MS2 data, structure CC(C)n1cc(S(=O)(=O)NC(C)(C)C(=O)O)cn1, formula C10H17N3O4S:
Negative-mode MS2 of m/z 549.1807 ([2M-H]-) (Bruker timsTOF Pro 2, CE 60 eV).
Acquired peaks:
# mass/charge I label
1 173.039 100.0 C6H9N2O2S-
2 188.050 95.6 C6H10N3O2S-
3 109.077 62.3 C6H9N2-
4 77.966 21.4 NO2S-
5 109.082 8.7
